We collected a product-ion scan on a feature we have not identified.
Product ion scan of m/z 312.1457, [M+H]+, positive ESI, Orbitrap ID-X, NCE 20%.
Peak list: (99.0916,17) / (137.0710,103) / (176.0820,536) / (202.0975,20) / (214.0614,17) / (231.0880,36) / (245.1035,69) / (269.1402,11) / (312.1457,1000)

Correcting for [M+H]+, the parent compound comes out at 312.1457 - 1.0073 = 311.1384 Da.
Accurate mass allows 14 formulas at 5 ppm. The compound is C16H17N5O2 (+0.6 ppm, 11 rings plus double bonds).
Assigned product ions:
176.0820 C9H10N3O+, loss of C7H8N2O
137.0710 C7H9N2O+, loss of C9H9N3O
Solution: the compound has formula C16H17N5O2 and SMILES O=C(Nc1cnc(CC2CC2)nc1)c1cc(=O)[nH]c(C2CC2)n1.
